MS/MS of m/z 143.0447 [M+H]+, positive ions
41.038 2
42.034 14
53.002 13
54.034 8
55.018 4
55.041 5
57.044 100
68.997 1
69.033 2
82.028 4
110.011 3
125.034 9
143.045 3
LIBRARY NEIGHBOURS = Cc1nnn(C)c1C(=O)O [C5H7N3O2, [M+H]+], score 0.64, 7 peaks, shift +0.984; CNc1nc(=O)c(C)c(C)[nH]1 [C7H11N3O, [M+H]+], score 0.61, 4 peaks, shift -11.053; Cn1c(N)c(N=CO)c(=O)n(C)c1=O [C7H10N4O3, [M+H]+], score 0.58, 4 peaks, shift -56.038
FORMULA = C5H6N2O3
SMILES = Cn1[nH]cc(C(=O)O)c1=O
INSTRUMENT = Orbitrap ID-X
COLLISION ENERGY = NCE 60%
